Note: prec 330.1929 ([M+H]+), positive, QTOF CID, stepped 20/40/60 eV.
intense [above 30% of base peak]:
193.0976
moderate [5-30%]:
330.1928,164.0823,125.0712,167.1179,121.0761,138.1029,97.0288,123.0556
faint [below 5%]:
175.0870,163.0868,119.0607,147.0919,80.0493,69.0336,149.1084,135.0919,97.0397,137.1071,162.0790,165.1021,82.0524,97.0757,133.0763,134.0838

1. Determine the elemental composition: C17H23N5O2
2. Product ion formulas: 193.0976 C10H13N2O2+; 167.1179 C9H15N2O+; 164.0823 C8H10N3O+; 125.0712 C6H9N2O+; 121.0761 C7H9N2+
3. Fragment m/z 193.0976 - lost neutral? C7H11N3
4. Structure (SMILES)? CCc1cc(NC(=O)C2CCOC2c2nccn2CC)nc(C)n1
